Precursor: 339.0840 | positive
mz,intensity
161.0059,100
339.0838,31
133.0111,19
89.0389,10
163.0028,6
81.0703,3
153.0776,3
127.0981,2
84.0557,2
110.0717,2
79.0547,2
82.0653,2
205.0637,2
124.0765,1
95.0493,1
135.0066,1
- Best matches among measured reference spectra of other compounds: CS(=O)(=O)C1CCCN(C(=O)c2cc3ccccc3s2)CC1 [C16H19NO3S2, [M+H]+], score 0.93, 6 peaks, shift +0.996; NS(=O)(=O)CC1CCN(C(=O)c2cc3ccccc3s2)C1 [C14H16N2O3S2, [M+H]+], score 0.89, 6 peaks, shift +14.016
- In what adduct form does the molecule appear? [M+H]+
- MolecularFormula: C15H18N2O3S2
- Product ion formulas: 161.0059 C9H5OS+, 133.0111 C8H5S+, 81.0703 C6H9+
- 2D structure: NS(=O)(=O)CC1CCN(C(=O)c2cc3ccccc3s2)CC1
- What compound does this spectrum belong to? [1-(1-benzothiophene-2-carbonyl)piperidin-4-yl]methanesulfonamide
- Which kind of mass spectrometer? Bruker timsTOF Pro 2
- Which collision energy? stepped 20/40/60 eV
- Collision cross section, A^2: 178.8
